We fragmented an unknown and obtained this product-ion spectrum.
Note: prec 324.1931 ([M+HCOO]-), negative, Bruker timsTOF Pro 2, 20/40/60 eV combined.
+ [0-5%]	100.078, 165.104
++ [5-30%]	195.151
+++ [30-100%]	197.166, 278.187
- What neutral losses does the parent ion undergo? CH2O2 (formic acid from the adduct) to 278.187
- Formula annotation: C15H25N3O2
- Structure, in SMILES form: C#CCNC(=O)N1CCCC(CNC(=O)C(C)(C)C)C1
